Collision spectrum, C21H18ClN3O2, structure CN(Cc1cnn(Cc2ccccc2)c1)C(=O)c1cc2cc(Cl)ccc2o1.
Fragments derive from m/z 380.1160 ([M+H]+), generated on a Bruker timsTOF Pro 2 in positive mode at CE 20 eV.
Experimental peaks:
strong (>30%): 91.055 [C7H7+] 380.117 [C21H19ClN3O2+]
medium (5-30%): 81.045 [C4H5N2+] 171.092 [C11H11N2+] 178.990 [C9H4ClO2+] 222.032 [C11H9ClNO2+] 300.079
Collision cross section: 200.7
